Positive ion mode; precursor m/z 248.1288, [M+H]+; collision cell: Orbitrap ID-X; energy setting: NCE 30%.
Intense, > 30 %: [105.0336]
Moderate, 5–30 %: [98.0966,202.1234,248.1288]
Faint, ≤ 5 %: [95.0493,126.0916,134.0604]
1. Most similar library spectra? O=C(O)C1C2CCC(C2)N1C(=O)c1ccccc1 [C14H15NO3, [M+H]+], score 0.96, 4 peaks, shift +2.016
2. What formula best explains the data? C14H17NO3
3. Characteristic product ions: 105.0336 = benzoyl
4. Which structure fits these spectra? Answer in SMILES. CC1(C(=O)O)CCN(C(=O)c2ccccc2)CC1
